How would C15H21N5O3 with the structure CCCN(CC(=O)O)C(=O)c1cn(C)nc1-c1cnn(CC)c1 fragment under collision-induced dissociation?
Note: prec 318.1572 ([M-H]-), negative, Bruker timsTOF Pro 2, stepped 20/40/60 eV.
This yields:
mz[104.026] = 11; mz[105.034] = 16; mz[119.049] = 22; mz[120.057] = 14; mz[132.044] = 9; mz[147.067] = 36 C7H7N4-; mz[148.088] = 23 C8H10N3-; mz[153.103] = 15; mz[173.045] = 3; mz[175.099] = 20 C9H11N4-; mz[177.078] = 8 C8H9N4O-; mz[187.063] = 17 C9H7N4O-; mz[203.095] = 6 C10H11N4O-; mz[231.113] = 3; mz[232.121] = 59 C11H14N5O-; mz[247.156] = 3; mz[272.152] = 10 C14H18N5O-; mz[274.168] = 77 C14H20N5O-; mz[300.147] = 10 C15H18N5O2-; mz[318.158] = 100 C15H20N5O3-
